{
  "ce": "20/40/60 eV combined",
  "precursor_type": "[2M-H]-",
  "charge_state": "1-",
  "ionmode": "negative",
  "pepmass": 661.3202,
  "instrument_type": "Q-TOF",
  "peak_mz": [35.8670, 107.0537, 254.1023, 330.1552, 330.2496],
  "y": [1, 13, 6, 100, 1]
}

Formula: C16H21N5O3
Fragments: 330.1552 C16H20N5O3-
